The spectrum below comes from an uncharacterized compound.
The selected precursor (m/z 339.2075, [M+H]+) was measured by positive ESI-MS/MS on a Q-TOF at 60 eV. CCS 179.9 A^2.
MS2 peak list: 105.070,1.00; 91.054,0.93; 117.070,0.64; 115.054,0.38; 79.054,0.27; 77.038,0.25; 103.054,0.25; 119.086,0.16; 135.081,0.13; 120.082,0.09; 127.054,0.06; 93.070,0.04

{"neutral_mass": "338.1994", "precursor_ion": "C21H27N2O2+", "fragments": "117.070 C9H9+, 105.070 C8H9+, 91.054 C7H7+", "diagnostic_ions": "91.054 = benzyl/tropylium, 77.038 = phenyl", "formula": "C21H26N2O2", "rdbe": "10", "groups": "lactam, alcohol, secondary amine, benzene ring", "name": "(4S,5R)-4-[({1-[3-(hydroxymethyl)phenyl]ethyl}amino)methyl]-1-methyl-5-phenylpyrrolidin-2-one", "smiles": "CC(NCC1CC(=O)N(C)C1c1ccccc1)c1cccc(CO)c1"}
